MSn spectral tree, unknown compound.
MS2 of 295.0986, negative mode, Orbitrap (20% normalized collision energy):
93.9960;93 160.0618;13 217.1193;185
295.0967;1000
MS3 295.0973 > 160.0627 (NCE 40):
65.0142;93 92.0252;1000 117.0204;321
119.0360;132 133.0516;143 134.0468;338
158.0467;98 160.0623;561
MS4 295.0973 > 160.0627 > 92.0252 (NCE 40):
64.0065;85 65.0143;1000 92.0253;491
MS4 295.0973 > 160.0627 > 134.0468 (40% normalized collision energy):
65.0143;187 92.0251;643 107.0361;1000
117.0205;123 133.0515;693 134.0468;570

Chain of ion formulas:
C11H15N6O2S- -(C4H9NO2S)-> C7H6N5- -(C2H2)-> C5H4N5-
- Which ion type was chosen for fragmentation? [M-H]-
- Which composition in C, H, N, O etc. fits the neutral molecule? C11H16N6O2S
- Molecular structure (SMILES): CC1CN(c2ncnc3nc[nH]c23)CCN1S(C)(=O)=O
